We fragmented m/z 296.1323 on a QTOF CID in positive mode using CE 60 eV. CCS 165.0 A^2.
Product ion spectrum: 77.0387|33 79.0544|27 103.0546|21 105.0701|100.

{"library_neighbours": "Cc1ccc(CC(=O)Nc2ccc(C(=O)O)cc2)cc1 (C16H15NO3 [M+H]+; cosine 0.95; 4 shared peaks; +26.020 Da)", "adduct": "[M+H]+", "candidate_formulas": "C8H21N7OS2 (+0.4 ppm), C15H19ClFN3 (-0.4 ppm), C15H21NO3S (+2.7 ppm), C11H20F2N3O2P (-3.7 ppm); 20 CHNOPSFCl formulas within 10 ppm", "formula": "C15H21NO3S", "diagnostic_ions": "77.0387 = phenyl", "smiles": "O=S1(=O)CCN(C(=O)Cc2cccc(C)c2)C(C)C1C", "name": "2,3-dimethyl-4-[2-(3-methylphenyl)acetyl]-1lambda6-thiomorpholine-1,1-dione"}
